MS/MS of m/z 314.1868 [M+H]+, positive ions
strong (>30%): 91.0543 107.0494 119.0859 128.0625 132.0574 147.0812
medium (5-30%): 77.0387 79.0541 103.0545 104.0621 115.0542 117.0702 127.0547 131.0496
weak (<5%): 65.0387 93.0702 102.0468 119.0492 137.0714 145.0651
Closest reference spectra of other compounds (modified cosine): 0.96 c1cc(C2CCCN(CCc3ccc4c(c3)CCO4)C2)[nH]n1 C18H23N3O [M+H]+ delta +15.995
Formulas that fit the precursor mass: C10H25ClFN7O (+0.7 ppm), C18H23N3O2 (+1.6 ppm), C17H28ClNO2 (-4.3 ppm), C13H23F4N3O (+5.7 ppm), C14H29ClFNO3 (-7.9 ppm); 26 CHNOPSFCl formulas within 10 ppm
Which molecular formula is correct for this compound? C18H23N3O2
Characteristic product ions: 107.0494 = hydroxybenzyl; 91.0543 = benzyl/tropylium; 77.0387 = phenyl
Structure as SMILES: Cc1nc(C2CCN(CCc3ccc4c(c3)CCO4)CC2)no1
Instrument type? Bruker timsTOF Pro 2
Collision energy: 60 eV
CCS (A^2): 173.3
